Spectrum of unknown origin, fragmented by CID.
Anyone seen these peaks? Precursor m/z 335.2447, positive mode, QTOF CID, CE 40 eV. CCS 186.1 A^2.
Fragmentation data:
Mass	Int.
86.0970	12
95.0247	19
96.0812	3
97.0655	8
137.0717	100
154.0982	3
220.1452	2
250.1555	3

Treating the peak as [M+H]+ leaves a neutral of 335.2447 - 1.0073 = 334.2374 Da.
Searched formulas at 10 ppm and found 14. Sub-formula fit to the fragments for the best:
C18H30N4O2 +1.6 ppm, 100%
C15H31FN4O3 -1.8 ppm, 98%
C13H31ClN8 +4.2 ppm, 93%
Tie-break: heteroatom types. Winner C18H30N4O2 (+1.6 ppm, RDBE 6); runner-up C15H31FN4O3 needs more element kinds.
Interpreting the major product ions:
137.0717 C7H9N2O+, loss of C11H22N2O
97.0655 C6H9O+, loss of C12H22N4O
95.0247 C4H3N2O+, loss of C14H28N2O
86.0970 C5H12N+, loss of C13H19N3O2
Correct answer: CCCn1cc(C(=O)NCC2(N3CCCCC3)CCOCC2)cn1 with formula C18H30N4O2
